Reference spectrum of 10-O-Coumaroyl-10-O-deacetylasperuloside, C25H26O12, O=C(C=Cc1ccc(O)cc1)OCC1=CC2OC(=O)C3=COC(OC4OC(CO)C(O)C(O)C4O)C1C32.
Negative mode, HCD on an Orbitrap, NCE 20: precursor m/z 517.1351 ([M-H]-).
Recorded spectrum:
147.045 100 C9H7O2-
163.040 32 C9H7O3-
191.034 48 C10H7O4-
517.134 10 C25H25O12-
